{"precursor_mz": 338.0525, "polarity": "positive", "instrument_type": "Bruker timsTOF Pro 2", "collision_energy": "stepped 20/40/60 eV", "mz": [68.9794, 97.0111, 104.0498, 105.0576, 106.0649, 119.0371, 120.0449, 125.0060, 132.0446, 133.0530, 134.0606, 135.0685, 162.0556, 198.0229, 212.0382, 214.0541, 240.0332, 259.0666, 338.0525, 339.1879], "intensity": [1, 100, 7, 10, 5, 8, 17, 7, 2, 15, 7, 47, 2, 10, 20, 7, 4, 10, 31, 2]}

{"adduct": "[M+H]+", "neutral_mass": "337.0442", "precursor_ion": "C15H16NO4S2+", "fragments": "212.0382 C9H10NO3S+; 135.0685 C8H9NO+; 133.0530 C8H7NO+; 105.0576 C7H7N+; 97.0111 C5H5S+", "formula": "C15H15NO4S2", "rdbe": "9", "groups": "amide, benzene ring, thiophene", "smiles": "CS(=O)(=O)c1ccc2c(c1)N(C(=O)Cc1cccs1)CCO2"}
